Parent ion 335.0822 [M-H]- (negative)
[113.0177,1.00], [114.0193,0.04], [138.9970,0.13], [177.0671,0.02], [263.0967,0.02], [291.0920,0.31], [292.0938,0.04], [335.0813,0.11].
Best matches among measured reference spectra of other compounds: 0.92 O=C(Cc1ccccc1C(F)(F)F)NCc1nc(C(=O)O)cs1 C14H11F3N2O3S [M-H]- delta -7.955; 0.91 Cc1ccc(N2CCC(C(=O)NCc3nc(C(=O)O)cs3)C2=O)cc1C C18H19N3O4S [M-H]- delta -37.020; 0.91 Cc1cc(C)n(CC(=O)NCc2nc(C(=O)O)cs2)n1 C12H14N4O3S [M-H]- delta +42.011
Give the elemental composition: C14H16N4O4S
Structural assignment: CCc1n[nH]c(=O)c(C(=O)NCc2nc(C(=O)O)cs2)c1CC
Instrument: Bruker timsTOF Pro 2
Collision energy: 20 eV
CCS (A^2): 190.4
